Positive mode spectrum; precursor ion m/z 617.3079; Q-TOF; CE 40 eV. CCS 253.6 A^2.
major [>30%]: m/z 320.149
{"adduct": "[2M+Na]+", "formula": "C16H19N5O"}
